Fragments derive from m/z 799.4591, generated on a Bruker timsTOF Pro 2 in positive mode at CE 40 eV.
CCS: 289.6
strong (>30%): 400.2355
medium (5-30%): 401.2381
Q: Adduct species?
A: [2M+H]+
Q: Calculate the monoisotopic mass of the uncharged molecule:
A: 399.2270
Q: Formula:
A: C21H29N5O3
